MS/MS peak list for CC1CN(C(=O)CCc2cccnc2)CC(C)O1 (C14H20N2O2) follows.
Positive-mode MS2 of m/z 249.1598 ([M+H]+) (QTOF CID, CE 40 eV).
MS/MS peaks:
# > 30 %
106.066, 134.061, 98.097
# 5–30 %
93.058, 92.050, 116.108, 78.034, 79.054
# ≤ 5 %
94.066, 152.071, 77.039, 79.042, 249.160, 81.071
